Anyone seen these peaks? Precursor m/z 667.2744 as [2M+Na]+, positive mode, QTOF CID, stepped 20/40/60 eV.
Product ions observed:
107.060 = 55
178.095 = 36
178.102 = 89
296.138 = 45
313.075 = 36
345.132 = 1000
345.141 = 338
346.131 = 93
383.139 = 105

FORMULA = C18H18N4O2
GROUPS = amide; benzene ring; pyridine
SMILES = CCNC(=O)c1ccc(NCc2cc(-c3ccccc3)on2)nc1
